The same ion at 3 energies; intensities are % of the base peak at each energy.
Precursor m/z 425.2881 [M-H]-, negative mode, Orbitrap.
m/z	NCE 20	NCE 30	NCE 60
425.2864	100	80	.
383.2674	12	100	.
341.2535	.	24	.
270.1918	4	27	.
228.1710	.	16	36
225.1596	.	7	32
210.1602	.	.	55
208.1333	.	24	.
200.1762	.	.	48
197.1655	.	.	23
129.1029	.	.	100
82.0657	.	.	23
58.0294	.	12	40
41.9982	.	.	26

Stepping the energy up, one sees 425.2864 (C20H37N6O4-) lose its lead to 129.1029 (C6H13N2O-).
- Determine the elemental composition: C20H38N6O4
- Chemical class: Amino acids, peptides, and analogues
- Structure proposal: CC(=O)NC(CC(C)C)C(=O)NC(CC(C)C)C(=O)NC(C=O)CCCN=C(N)N
- Assigned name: Leupeptin
- Source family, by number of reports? Streptomycetaceae
